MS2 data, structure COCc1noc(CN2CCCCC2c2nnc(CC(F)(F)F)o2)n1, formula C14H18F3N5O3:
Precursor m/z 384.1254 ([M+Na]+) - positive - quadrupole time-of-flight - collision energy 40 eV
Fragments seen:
weak, ≤ 5 %: m/z 152.119
medium, 5–30 %: m/z 150.102 [C8H12N3+] 161.069 [C7H10N2NaO+] 180.113 [C9H14N3O+] 248.101
strong, > 30 %: m/z 96.081 [C6H10N+] 139.086 [C7H11N2O+] 210.123 [C10H16N3O2+]
Ion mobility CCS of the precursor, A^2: 182.4
